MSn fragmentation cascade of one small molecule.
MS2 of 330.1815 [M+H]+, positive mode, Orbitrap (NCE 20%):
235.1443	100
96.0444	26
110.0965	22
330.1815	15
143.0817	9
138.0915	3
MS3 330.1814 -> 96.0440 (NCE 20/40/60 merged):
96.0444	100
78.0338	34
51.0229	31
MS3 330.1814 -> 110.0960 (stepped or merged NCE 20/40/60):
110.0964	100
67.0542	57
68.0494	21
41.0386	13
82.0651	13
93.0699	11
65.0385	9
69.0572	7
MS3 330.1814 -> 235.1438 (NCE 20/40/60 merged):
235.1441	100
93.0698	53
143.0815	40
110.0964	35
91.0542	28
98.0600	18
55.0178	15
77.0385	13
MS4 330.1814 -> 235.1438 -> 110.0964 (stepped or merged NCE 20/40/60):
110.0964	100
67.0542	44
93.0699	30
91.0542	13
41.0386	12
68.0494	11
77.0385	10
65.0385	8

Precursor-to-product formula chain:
C18H24N3O3+ -(C13H18N2O2)-> C5H6NO+
C18H24N3O3+ -(C11H12N2O3)-> C7H12N+
C18H24N3O3+ -(C5H5NO)-> C13H19N2O2+ -(C6H7NO2)-> C7H12N+
Formula	C18H23N3O3
Smiles	O=C1CCC(C(=O)N2C3CCC2CC(Oc2ccccn2)C3)CN1
